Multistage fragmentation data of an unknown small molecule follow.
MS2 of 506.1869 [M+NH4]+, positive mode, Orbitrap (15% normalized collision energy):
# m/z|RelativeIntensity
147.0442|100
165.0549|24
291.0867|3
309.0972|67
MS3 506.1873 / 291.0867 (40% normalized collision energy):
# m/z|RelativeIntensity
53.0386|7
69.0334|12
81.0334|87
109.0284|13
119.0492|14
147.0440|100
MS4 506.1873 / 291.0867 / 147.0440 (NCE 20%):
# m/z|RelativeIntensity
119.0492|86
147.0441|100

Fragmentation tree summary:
C21H32NO13+, minus C6H17NO7 gives C15H15O6+, minus C6H8O4 gives C9H7O2+
- Best-fit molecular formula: C21H28O13
- SMILES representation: C1(O)C(O)C(CO)OC(OC2C(O)OC(COC(=O)C=Cc3ccc(O)cc3)C(O)C2O)C1O
